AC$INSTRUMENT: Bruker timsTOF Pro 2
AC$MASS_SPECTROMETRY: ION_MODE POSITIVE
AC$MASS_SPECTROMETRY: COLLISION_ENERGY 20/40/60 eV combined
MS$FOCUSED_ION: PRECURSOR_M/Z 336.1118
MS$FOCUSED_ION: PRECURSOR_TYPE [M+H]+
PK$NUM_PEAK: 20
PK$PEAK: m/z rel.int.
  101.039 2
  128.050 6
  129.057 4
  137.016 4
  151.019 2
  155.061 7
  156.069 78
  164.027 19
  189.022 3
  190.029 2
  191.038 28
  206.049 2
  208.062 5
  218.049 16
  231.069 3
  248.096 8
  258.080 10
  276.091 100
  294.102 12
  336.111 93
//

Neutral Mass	335.1037
Neutral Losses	C2H2O (ketene) to 294.102; C2H4O2 (acetic acid) to 276.091
Formula	C16H18ClN3O3
Rdbe	9
Smiles	CC(=O)OC(C)(C)C(=O)NCc1c(Cl)cccc1-n1ccnc1
